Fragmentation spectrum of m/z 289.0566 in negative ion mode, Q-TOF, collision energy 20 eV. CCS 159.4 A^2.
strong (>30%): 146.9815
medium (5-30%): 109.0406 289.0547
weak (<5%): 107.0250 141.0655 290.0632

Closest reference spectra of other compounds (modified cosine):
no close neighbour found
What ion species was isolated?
[M-H]-
Exact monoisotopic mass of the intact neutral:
290.0634
Formulas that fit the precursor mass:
C13H11FN4OS (+0.4 ppm), C12H13ClF2N2O2 (+1.8 ppm), C12H16ClFN2OS (-5.9 ppm); 51 CHNOPSFCl formulas within 10 ppm
What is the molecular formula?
C12H13ClF2N2O2
Elucidated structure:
COC1CNCC1NC(=O)c1cc(F)c(F)cc1Cl
